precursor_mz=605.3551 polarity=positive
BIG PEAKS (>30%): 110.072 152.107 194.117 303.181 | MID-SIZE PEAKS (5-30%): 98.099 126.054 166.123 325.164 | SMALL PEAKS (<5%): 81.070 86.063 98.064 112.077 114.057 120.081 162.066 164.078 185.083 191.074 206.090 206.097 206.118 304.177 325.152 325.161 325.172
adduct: [2M+H]+
neutral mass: 302.1743
formula: C16H22N4O2
fragments: 303.181 C16H23N4O2+; 194.117 C11H16NO2+; 152.107 C9H14NO+; 126.054 C6H8NO2+; 110.072 C5H8N3+
groups: amide, lactam, pyrazole
smiles: Cn1cc(N2CC(C(=O)N3CC(C4CC4)C3)CCC2=O)cn1
instrument: Bruker timsTOF Pro 2
collision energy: 60 eV
ccs: 249.6
